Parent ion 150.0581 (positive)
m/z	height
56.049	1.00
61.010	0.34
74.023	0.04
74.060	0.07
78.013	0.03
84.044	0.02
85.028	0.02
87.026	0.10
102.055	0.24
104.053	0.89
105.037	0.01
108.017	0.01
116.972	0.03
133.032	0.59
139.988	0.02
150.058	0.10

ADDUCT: [M+H]+
FORMULA: C5H11NO2S
NP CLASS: Amino acids and Peptides / Small peptides / Aminoacids
SMILES: CSCCC(N)C(=O)O
NAME: methionine
REPORTED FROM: Caenorhabditis elegans, Homo sapiens, Escherichia coli, Saccharomyces cerevisiae, among others
INSTRUMENT: Orbitrap ID-X
COLLISION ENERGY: NCE 20
